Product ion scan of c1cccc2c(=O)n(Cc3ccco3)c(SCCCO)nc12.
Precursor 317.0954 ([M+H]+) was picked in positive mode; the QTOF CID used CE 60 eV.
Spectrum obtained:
81.0338 100
134.0063 5
162.0010 7
